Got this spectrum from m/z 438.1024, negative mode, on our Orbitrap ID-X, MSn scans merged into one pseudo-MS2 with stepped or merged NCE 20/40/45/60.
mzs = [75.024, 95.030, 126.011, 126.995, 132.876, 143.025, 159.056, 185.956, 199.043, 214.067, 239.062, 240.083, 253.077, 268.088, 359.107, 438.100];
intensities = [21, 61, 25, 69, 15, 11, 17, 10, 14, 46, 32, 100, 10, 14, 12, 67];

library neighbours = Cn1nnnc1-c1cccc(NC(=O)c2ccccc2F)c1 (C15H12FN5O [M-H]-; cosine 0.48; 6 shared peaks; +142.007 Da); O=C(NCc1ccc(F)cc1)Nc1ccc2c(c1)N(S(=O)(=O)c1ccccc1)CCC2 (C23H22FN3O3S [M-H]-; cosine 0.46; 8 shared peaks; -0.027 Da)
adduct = [M-H]-
candidate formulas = C23H19ClFN3O3 (-0.5 ppm), C22H11F2N9 (-2.0 ppm), C25H23Cl2NO2 (-2.1 ppm), C13H28ClFN3O6PS (-2.8 ppm), C24H22FNO2S2 (+4.7 ppm); 125 CHNOPSFCl formulas within 5 ppm
formula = C23H19ClFN3O3
fragments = 240.083 C15H11FNO-; 239.062 C14H8FN2O-; 214.067 C13H9FNO-; 159.056 C9H7N2O-; 126.995 C6H4ClO-; 95.030 C6H4F-; 75.024 C6H3-
groups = amide, benzene ring, aryl fluoride, aryl chloride
smiles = CC(=NNC(=O)COc1ccccc1Cl)c1ccc(NC(=O)c2cccc(F)c2)cc1
